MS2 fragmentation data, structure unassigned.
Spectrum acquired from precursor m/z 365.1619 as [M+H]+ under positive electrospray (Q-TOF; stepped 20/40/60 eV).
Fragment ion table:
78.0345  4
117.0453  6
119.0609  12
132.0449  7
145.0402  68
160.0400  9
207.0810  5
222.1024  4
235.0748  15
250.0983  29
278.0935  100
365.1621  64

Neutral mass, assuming [M+H]+: 365.1619 - 1.0073 = 364.1546 Da.
Candidate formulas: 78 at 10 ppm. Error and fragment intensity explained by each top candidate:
C13H26ClN6O2P +0.8 ppm, 57%
C13H20N10OS +1.1 ppm, 79%
C11H22FN8O3P +2.7 ppm, 64%
C20H20N4O3 +3.0 ppm, 99%
C10H18F2N10O3 +4.1 ppm, 64%
Top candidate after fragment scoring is C20H20N4O3 at +3.0 ppm with RDBE 13.
Explained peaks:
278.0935 C16H12N3O2+, loss of morpholine (C4H9NO)
250.0983 C15H12N3O+, loss of C5H9NO2
160.0400 C9H6NO2+, loss of C11H15N3O
145.0402 C8H5N2O+, loss of C12H16N2O2
119.0609 C7H7N2+, loss of C13H14N2O3
Pieces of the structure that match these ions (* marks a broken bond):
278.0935 *C(=O)c1cc(NC(=O)c2cnc3ccccn23)ccc1C
250.0983 *c1cc(NC(=O)c2cnc3ccccn23)ccc1C
160.0400 *C(=O)Nc1ccc(C)c(C(*)=O)c1
145.0402 *C(=O)c1cnc2ccccn12
Our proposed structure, Cc1ccc(NC(=O)c2cnc3ccccn23)cc1C(=O)N1CCOCC1, matches the formula C20H20N4O3.
